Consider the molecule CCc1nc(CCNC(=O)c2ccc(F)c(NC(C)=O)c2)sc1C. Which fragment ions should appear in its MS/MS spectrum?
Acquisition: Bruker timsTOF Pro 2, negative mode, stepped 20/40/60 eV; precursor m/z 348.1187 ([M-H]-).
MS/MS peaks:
131.038 7, 132.046 15, 140.054 14 <C7H10NS->, 175.052 68 <C9H7N2O2->, 187.052 16 <C10H7N2O2->, 328.113 100 <C17H18N3O2S->
Collision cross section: 181.4
